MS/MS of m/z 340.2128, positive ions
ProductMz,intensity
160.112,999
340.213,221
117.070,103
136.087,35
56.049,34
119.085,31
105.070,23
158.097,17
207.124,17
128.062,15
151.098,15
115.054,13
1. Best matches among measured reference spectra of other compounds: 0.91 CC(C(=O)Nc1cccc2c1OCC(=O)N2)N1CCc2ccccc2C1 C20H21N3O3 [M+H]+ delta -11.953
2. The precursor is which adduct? [M+H]+
3. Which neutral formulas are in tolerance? C19H25N5O (-1.1 ppm), C16H34FNOS2 (-3.1 ppm), C16H31F2NO2S (+3.4 ppm); 10 CHNOPSFCl formulas within 5 ppm
4. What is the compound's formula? C19H25N5O
5. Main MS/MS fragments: 160.112 C11H14N+; 136.087 C7H10N3+; 119.085 C9H11+; 117.070 C9H9+; 56.049 C3H6N+
6. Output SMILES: Cc1nc2n(n1)CCCC2NC(=O)C(C)N1CCc2ccccc2C1
7. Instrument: Orbitrap ID-X
8. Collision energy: NCE 20/30/60 merged
